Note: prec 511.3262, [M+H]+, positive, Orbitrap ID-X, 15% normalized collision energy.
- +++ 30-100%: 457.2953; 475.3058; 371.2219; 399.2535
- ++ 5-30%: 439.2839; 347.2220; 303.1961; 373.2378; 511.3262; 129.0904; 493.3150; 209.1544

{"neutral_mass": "510.3193", "precursor_ion": "C28H47O8+", "fragments": "475.3058 C28H43O6+; 457.2953 C28H41O5+; 439.2839 C28H39O4+; 399.2535 C25H35O4+; 371.2219 C23H31O4+", "neutral_losses": "H4O2 (two waters) to 475.3058", "formula": "C28H46O8", "rdbe": "6", "class": "Steroids and steroid derivatives / Bile acids, alcohols and derivatives", "np_class": "Terpenoids / Steroids", "groups": "ketone, alcohol, steroid-type tetracycle", "smiles": "C1CC2(O)C3=CC(=O)C4CC(O)C(O)CC4(C)C3CCC2(C)C1C(C)(O)C(O)CC(C)C(C)(O)CO"}
